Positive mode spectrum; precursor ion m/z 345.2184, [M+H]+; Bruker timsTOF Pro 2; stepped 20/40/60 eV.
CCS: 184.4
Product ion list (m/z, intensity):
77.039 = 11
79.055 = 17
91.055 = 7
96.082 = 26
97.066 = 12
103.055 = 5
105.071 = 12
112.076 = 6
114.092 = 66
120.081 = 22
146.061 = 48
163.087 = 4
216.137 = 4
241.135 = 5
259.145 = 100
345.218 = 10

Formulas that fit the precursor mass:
C17H29FN2O4 (0.0 ppm), C20H28N2O3 (+3.3 ppm), C18H25FN6 (-3.9 ppm), C16H32F3O2P (+5.6 ppm), C15H28F4N2O2 (+7.1 ppm); 26 CHNOPSFCl formulas within 10 ppm
Anyone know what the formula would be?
C20H28N2O3
Diagnostic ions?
91.055 = benzyl/tropylium, 77.039 = phenyl
Identify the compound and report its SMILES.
O=C(NCc1cccc(COC2CCCC2)c1)NC1CC2CCC1O2
Structure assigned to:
1-({3-[(cyclopentyloxy)methyl]phenyl}methyl)-3-{7-oxabicyclo[2.2.1]heptan-2-yl}urea
